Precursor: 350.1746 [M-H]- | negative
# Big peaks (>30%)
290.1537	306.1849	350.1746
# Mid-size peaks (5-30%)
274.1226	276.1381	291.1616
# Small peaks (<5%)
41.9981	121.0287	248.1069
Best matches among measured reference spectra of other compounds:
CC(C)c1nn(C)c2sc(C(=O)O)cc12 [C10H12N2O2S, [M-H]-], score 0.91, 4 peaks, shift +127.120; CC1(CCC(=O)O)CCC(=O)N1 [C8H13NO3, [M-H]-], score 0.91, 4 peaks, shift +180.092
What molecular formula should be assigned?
C22H25NO3
Annotate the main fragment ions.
306.1849 C21H24NO-, 291.1616 C20H21NO-, 290.1537 C20H20NO-, 276.1381 C19H18NO-, 274.1226 C19H16NO-
Neutral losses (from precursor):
CO2 (carbon dioxide) to 306.1849
Give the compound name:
Tamibarotene
Identify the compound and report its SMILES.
CC1(C)CCC(C)(C)c2cc(NC(=O)c3ccc(C(=O)O)cc3)ccc21
Which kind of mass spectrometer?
Orbitrap ID-X, MSn scans merged into one pseudo-MS2
Collision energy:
merged NCE 20/40/45/60
